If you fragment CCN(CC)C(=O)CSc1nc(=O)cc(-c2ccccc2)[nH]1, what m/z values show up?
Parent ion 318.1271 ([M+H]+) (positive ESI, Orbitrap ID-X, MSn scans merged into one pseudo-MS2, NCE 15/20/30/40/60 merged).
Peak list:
318.1272; 0.22 "C16H20N3O2S+"
245.0380; 1.00 "C12H9N2O2S+"
217.0431; 0.52 "C11H9N2OS+"
188.0164; 0.05 "C10H6NOS+"
158.0599; 0.60
129.0334; 0.03
105.0334; 0.04
103.0541; 0.08
91.0541; 0.92
85.9694; 0.08
77.0385; 0.03 "C6H5+"
74.0962; 0.44 "C4H12N+"
65.0385; 0.16
56.0131; 0.05
55.0178; 0.08 "C3H3O+"
